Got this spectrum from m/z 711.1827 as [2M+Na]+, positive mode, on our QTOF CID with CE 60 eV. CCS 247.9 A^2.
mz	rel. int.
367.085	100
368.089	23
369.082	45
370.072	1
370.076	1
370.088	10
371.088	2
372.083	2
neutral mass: 344.0961
formula: C15H21ClN2O3S
